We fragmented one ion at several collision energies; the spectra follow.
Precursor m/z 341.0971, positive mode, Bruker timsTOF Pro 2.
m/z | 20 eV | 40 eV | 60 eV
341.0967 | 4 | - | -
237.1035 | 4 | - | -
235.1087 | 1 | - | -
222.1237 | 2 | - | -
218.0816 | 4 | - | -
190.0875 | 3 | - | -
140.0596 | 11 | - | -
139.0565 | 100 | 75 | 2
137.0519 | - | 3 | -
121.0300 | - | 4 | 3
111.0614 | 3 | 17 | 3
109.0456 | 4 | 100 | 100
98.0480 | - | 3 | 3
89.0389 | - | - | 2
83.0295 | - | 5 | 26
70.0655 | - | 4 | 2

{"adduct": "[M+H]+", "fragments": "111.0614 C7H8F+, 109.0456 C7H6F+, 83.0295 C5H4F+", "formula": "C15H17FN2O4S", "smiles": "COc1ccc(F)cc1CS(=O)C(C)C(=O)Nc1cc(C)no1"}
